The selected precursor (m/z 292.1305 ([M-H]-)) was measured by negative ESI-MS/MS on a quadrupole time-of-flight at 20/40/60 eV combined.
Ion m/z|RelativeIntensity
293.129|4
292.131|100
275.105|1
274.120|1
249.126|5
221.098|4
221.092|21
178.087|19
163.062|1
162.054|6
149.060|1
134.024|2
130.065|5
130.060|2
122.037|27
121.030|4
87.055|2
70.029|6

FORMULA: C14H19N3O4
SMILES: COc1cccc2c1OCC(NC(=O)NCCC(N)=O)C2
